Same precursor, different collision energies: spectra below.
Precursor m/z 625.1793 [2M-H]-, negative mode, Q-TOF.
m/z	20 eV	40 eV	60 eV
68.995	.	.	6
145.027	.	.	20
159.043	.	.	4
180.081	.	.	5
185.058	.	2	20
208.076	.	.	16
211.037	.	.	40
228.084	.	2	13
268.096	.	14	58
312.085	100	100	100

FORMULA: C15H14F3NO3
SMILES: O=C(NC1(C(=O)O)CC1)C1CC1c1ccccc1C(F)(F)F
